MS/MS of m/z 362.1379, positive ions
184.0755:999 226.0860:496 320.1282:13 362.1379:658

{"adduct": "[M+H]+", "formula": "C22H19NO4", "smiles": "CC(=O)Oc1ccc(C(c2ccc(OC(C)=O)cc2)c2ccccn2)cc1", "name": "bisacodyl", "instrument": "Orbitrap ID-X", "collision_energy": "NCE 20%"}
